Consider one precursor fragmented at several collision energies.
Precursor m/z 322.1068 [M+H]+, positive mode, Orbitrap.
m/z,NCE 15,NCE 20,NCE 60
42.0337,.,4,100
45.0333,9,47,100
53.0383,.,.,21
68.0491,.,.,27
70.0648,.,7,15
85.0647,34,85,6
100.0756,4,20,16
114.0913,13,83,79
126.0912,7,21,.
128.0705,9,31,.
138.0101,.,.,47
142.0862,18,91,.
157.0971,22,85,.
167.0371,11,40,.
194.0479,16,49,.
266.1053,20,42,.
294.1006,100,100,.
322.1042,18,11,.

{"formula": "C14H16ClN5O2", "smiles": "COC1(C)CN(C(=O)Cn2nnc(-c3ccc(Cl)cc3)n2)C1"}
